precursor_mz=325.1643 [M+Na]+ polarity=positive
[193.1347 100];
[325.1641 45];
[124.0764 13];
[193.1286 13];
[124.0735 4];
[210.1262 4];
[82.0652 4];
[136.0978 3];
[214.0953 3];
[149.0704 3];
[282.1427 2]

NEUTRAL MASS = 302.1743
FORMULA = C16H22N4O2
PRECURSOR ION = C16H22N4NaO2+
SMILES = CC(C)c1cnc(CN2CCCC2c2noc(C3CC3)n2)o1
INSTRUMENT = Bruker timsTOF Pro 2
COLLISION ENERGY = 20 eV
CCS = 183.2
